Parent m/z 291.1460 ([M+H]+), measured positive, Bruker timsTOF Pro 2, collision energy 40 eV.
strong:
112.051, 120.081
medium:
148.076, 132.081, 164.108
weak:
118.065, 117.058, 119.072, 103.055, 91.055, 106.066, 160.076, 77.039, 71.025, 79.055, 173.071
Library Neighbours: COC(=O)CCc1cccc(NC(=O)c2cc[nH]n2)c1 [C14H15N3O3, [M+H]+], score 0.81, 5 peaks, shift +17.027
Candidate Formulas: C12H23N2O4P (-2.8 ppm), C14H18N4O3 (+2.9 ppm), C11H22N4O3S (-8.7 ppm); 19 CHNOPSFCl formulas within 10 ppm
Formula: C14H18N4O3
Smiles: COCCN(C(=O)Cn1ncn(C)c1=O)c1ccccc1
